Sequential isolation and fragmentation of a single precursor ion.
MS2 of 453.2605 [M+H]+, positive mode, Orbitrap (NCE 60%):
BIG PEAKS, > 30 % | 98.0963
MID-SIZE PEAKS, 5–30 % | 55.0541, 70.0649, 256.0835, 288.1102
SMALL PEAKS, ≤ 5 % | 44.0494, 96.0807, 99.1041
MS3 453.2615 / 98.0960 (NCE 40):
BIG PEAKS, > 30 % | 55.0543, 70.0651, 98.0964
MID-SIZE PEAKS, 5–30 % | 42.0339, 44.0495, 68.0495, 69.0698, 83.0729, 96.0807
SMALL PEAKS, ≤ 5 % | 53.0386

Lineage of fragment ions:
C24H33N6O3+, minus C18H21N5O3 gives C6H12N+
Predicted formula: C24H32N6O3. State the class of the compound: Organoheterocyclic compounds > Imidazopyrimidines > Purines and purine derivatives. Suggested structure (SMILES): COc1cc(OC2CCN(C)CC2)ccc1Nc1ncc2c(n1)n(C1CCCC1)c(=O)n2C.
